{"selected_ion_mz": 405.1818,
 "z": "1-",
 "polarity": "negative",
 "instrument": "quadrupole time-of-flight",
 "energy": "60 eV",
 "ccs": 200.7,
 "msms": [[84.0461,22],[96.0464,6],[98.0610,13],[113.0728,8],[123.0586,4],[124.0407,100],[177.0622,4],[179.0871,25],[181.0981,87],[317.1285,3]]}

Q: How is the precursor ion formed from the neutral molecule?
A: [M+HCOO]-
Q: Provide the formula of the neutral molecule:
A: C23H24N2O2
Q: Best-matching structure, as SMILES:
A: C(NC(=O)CNC(=O)C1CC1)C1CC2c3ccccc3C1c1ccccc12
